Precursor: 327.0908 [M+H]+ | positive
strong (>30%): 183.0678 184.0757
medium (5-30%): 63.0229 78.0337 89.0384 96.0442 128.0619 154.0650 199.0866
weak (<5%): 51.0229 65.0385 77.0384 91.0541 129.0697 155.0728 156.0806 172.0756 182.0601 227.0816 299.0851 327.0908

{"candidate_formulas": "C8H15F5N4O2S (-0.2 ppm), C16H14N4O2S (-0.7 ppm), C10H19ClF4N2OS (-2.3 ppm); 40 CHNOPSFCl formulas within 5 ppm", "formula": "C16H14N4O2S", "precursor_ion": "C16H15N4O2S+", "fragments": "199.0866 C12H11N2O+, 184.0757 C12H10NO+, 183.0678 C12H9NO+, 154.0650 C11H8N+, 96.0442 C5H6NO+, 89.0384 C7H5+, 78.0337 C5H4N+, 63.0229 C5H3+", "smiles": "Cc1nnsc1C(=O)NCc1cccc(Oc2ccccn2)c1", "instrument": "Orbitrap ID-X, MSn scans merged into one pseudo-MS2", "collision_energy": "merged NCE 15/20/40/60"}
